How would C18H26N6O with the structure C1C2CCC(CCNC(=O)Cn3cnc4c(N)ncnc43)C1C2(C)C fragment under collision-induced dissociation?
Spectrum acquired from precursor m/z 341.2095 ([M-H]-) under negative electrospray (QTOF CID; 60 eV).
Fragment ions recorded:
m/z 94.043 14.2 / 119.035 37.5 / 121.052 16.0 / 132.044 23.2 / 133.040 25.2 / 134.048 100.0 / 148.061 12.2
